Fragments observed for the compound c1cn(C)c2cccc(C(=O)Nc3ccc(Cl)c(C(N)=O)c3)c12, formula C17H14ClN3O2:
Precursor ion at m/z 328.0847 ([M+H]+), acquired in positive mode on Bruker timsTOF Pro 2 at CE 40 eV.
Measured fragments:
m/z (Th),norm. int.
91.0540,39
103.0545,56
117.0577,148
130.0656,606
132.0812,326
136.9791,43
158.0606,999
179.9849,75
CCS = 178.3
